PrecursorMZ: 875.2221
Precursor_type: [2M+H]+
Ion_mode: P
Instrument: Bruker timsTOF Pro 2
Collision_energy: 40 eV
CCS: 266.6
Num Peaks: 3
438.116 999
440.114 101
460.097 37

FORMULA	C19H23N3O5S2
FRAGMENTS	438.116 C19H24N3O5S2+
